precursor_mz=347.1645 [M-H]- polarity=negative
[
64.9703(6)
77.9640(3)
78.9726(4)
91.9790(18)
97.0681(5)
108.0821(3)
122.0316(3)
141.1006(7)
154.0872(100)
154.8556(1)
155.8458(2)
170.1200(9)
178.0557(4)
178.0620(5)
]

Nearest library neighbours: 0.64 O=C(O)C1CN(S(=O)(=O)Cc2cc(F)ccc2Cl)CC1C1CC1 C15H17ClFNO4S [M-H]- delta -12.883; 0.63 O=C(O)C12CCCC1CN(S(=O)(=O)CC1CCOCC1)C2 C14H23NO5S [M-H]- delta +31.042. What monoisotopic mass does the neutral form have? 348.1719. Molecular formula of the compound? C15H28N2O5S. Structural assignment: CC1(C)CN(S(=O)(=O)N2CCCC(C(C)(C)C(=O)O)C2)CCO1. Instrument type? Bruker timsTOF Pro 2. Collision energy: 60 eV. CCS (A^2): 200.6.
